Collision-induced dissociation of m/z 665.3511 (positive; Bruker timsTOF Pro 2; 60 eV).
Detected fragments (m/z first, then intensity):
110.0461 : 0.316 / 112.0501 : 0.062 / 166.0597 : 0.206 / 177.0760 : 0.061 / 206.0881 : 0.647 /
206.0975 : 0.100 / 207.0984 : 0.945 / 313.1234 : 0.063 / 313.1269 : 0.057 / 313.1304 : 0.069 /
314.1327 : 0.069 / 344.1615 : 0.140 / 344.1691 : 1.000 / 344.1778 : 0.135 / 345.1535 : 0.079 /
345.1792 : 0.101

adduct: [2M+Na]+
neutral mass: 321.1801
formula: C15H23N5O3
precursor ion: C30H46N10NaO6+
smiles: CNC(=O)NCC(=O)N1CCC(Oc2cccnc2N(C)C)C1
